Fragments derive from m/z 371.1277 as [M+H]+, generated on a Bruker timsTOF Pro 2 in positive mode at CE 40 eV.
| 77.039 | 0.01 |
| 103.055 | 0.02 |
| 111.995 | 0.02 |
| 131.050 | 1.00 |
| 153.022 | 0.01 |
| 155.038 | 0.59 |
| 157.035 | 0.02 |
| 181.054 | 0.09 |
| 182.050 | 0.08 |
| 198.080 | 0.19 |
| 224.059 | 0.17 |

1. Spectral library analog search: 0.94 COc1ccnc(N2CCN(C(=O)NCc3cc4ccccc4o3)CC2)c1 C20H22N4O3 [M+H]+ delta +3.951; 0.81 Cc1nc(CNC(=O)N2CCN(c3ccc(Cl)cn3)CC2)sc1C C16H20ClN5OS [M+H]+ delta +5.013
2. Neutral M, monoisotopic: 370.1197
3. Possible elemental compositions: C24H18O4 (-0.2 ppm), C19H19ClN4O2 (+2.1 ppm), C16H20ClF5N2 (-8.4 ppm), C21H22O4S (-9.3 ppm); 120 CHNOPSFCl formulas within 10 ppm
4. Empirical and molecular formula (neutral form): C19H19ClN4O2
5. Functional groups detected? urea, benzene ring, pyridine, piperazine, furan, aryl chloride
6. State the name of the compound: N-[(1-benzofuran-2-yl)methyl]-4-(5-chloropyridin-2-yl)piperazine-1-carboxamide
7. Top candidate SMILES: O=C(NCc1cc2ccccc2o1)N1CCN(c2ccc(Cl)cn2)CC1
